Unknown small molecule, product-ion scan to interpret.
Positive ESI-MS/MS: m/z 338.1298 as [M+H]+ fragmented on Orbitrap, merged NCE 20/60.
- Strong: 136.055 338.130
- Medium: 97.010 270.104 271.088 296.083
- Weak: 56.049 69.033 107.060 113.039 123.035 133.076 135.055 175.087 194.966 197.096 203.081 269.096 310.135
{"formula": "C19H16FN3O2", "smiles": "n1(-c2ccc(F)cc2)c(C)nc2ccc(NC(=O)C3CC3)cc2c1=O"}
